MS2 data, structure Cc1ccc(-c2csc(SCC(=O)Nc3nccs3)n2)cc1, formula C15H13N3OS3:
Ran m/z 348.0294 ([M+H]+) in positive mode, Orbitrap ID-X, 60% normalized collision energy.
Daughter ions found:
Product m/z & norm. int. \\
248.020 & 4.0 \\
220.025 & 54.0 \\
218.010 & 16.6 \\
206.009 & 3.8 \\
205.001 & 5.6 \\
193.014 & 11.6 \\
187.045 & 5.8 \\
178.998 & 13.2 \\
176.053 & 6.9 \\
161.042 & 10.9 \\
149.042 & 10.6 \\
148.034 & 42.4 \\
144.081 & 6.4 \\
141.012 & 3.1 \\
117.070 & 4.1 \\
113.017 & 9.9 \\
102.967 & 100.0 \\
101.017 & 39.8 \\
58.995 & 32.4 \\
44.979 & 5.3 \\
